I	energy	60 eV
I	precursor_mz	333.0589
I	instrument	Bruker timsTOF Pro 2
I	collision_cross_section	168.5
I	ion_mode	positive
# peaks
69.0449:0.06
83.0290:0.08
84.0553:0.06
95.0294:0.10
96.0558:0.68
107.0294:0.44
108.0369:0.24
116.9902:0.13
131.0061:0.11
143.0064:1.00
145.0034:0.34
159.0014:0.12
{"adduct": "[M+H]+", "formula": "C12H14ClFN4O2S", "smiles": "Cc1cc(S(=O)(=O)N(C)Cc2ncnn2C)c(Cl)cc1F"}
